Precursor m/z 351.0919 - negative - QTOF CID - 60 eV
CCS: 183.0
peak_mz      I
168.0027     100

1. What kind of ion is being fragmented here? [M-H]-
2. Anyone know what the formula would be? C17H18ClFN2O3
3. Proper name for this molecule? 3-chloro-5-fluoro-N-[(1R,3R)-3-hydroxy-7-oxaspiro[3.5]nonan-1-yl]-1H-indole-2-carboxamide
4. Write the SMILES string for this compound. C(=O)(NC1CC(O)C12CCOCC2)c1[nH]c2ccc(F)cc2c1Cl
